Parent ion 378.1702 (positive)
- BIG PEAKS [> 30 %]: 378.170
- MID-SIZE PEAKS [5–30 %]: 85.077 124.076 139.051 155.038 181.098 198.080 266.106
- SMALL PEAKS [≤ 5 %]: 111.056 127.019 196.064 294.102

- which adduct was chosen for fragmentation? [M+H]+
- Deduce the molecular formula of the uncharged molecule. C18H24ClN5O2
- Key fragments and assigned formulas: 266.106 C13H17ClN3O+, 198.080 C9H13ClN3+, 155.038 C7H8ClN2+, 139.051 C6H7N2O2+, 124.076 C7H10NO+
- Structure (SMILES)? CCCc1noc(CCCC(=O)N2CCN(c3ccncc3Cl)CC2)n1
- MS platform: Bruker timsTOF Pro 2
- CE: 20/40/60 eV combined
- CCS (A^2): 184.8
